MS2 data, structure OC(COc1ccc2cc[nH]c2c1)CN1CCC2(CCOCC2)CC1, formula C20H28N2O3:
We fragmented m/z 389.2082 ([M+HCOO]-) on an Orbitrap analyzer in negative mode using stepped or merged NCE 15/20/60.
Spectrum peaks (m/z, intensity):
TALL (30-100%): 44.9977 131.0371 | MEDIUM (5-30%): 343.2028 | SHORT (0-5%): 146.0605
